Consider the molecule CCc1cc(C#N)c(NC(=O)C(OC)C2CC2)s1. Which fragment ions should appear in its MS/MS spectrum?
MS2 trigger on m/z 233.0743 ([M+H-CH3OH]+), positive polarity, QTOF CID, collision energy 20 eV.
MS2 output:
179.0281 | 1000;
233.0750 | 675;
151.0328 | 388;
191.0644 | 344;
205.0805 | 146;
81.0346 | 129;
165.0490 | 95;
124.0222 | 93;
157.0765 | 53;
158.0846 | 52;
215.0644 | 51;
218.0522 | 43
